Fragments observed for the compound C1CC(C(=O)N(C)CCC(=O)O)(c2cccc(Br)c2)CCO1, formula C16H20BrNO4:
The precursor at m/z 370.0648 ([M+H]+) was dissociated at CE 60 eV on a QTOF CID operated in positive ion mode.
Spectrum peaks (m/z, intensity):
# +++ (> 30 %)
104.063, 115.055, 116.062, 129.071 [C10H9+], 130.079 [C10H10+], 142.078 [C11H10+], 168.966 [C7H6Br+], 180.966 [C8H6Br+]
Collision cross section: 172.3
